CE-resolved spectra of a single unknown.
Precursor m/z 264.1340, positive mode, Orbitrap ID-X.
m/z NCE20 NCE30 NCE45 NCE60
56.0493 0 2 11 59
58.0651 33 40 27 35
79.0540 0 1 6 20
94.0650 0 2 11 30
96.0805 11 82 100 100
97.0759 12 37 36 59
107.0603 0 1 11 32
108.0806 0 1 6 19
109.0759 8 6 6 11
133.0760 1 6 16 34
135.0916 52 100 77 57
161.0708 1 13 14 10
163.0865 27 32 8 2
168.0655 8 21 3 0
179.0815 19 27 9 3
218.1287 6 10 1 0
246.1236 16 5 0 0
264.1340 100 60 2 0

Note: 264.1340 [C13H18N3O3+] is the top peak at low CE, replaced by 96.0805 [C6H10N+] once the energy is high.
Q: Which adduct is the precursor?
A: [M+H]+
Q: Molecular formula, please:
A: C13H17N3O3
Q: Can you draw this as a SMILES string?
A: Cn1ncc(C2C(C(=O)O)CC(=O)N2C2CC2)c1C
